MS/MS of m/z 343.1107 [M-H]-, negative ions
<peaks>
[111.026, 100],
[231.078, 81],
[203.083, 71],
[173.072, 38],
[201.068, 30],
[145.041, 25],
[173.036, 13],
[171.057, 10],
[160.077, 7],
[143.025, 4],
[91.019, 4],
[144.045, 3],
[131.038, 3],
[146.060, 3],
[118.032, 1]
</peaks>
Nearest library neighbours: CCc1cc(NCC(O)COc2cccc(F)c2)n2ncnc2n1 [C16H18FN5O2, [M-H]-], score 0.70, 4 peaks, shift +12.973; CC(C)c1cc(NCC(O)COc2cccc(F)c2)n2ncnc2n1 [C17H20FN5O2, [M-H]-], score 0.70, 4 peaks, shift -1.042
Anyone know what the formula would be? C18H17FN2O4
What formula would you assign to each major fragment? 203.083 C11H11N2O2-; 173.072 C10H9N2O-; 111.026 C6H4FO-
Structural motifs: amide; lactam; benzene ring; aryl fluoride
What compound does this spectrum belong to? N-[1-(3-fluorophenoxy)propan-2-yl]-3-oxo-3,4-dihydro-2H-1,4-benzoxazine-8-carboxamide
2D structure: CC(COc1cccc(F)c1)NC(=O)c1cccc2c1OCC(=O)N2
Instrument: Bruker timsTOF Pro 2
Collision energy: 40 eV
CCS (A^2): 187.8
